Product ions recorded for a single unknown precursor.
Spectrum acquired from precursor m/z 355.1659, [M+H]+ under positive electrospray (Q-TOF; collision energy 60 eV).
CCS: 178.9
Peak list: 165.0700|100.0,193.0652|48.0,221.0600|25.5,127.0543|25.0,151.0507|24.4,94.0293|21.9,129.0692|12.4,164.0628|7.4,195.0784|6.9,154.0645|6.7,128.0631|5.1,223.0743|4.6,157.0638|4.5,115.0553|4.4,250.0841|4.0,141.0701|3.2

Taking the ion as [M+H]+, the neutral mass is 355.1659 - 1.0073 = 354.1586 Da.
Candidate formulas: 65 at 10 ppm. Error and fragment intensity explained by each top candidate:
C20H22N2O4 +1.9 ppm, 100%
C21H18N6 -1.9 ppm, 83%
C10H20F2N8O4 +3.0 ppm, 89%
C18H19FN6O -5.1 ppm, 100%
C10H21ClF2N10 -5.9 ppm, 84%
Coverage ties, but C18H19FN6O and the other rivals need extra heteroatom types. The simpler C20H22N2O4 is right (+1.9 ppm; RDBE 11).
How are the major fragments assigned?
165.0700 C13H9+, loss of C7H14N2O4
164.0628 C13H8+, loss of C7H15N2O4
154.0645 C11H8N+, loss of C9H15NO4
151.0507 C7H7N2O2+, loss of C13H16O2
129.0692 C10H9+, loss of C10H14N2O4
127.0543 C10H7+, loss of C10H16N2O4
94.0293 C5H4NO+, loss of C15H19NO3
Candidate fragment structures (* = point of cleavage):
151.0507 *C(=O)C1=C(C)N(C)C(=O)NC1*
129.0692 *c1ccc2ccccc2c1*
127.0543 *c1ccc2ccccc2c1*
ID: CCOc1ccc2ccccc2c1C1NC(=O)N(C)C(C)=C1C(=O)OC  FORMULA: C20H22N2O4
